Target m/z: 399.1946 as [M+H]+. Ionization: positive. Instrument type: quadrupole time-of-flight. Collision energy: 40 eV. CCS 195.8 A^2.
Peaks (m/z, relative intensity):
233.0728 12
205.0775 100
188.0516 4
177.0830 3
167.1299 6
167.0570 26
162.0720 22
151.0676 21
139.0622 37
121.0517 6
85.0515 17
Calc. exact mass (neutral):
398.1867
What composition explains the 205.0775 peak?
C11H10FN2O+
Give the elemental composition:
C20H23FN6O2
Which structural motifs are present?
amide; benzene ring; aryl fluoride
Report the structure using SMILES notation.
Cc1ccc(-c2noc(CCC(=O)Nc3ncn(C4CCCCC4)n3)n2)cc1F
Compound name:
N-(1-cyclohexyl-1H-1,2,4-triazol-3-yl)-3-[3-(3-fluoro-4-methylphenyl)-1,2,4-oxadiazol-5-yl]propanamide
